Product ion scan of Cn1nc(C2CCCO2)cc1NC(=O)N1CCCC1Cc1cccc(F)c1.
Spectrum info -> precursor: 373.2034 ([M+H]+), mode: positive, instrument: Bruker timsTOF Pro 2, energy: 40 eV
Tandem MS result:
m/z (Th)	Int.
109.0449	67
133.0761	68
135.0564	84
164.0823	70
176.0824	1000
180.1186	103
194.0929	675
206.0976	129
Ion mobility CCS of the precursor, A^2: 188.8
